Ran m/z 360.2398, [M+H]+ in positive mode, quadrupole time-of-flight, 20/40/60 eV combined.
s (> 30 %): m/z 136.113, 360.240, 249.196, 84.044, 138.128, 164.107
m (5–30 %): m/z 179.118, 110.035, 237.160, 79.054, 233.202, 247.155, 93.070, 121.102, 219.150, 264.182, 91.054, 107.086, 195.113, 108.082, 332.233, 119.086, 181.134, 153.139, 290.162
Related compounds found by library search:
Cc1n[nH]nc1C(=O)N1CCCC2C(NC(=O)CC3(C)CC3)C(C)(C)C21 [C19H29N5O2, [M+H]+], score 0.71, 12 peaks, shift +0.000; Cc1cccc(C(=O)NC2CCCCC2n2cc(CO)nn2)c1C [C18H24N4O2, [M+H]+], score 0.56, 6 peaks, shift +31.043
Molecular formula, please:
C19H29N5O2
Annotated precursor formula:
C19H30N5O2+
Which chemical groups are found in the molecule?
amide; piperidine
Any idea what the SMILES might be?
Cc1n[nH]nc1C(=O)N1CCC2(CCCC2NC(=O)CC2CC2C)CC1
